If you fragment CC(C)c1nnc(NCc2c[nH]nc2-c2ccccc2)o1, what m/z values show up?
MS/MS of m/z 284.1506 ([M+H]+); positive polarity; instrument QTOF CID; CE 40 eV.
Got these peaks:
77.038	3	C6H5+
103.055	14
111.056	6	C5H7N2O+
116.050	8
117.057	9
128.050	5	C9H6N+
128.082	9	C5H10N3O+
130.066	73
140.050	35	C10H6N+
142.053	5	C9H6N2+
156.068	5	C10H8N2+
157.077	100	C10H9N2+
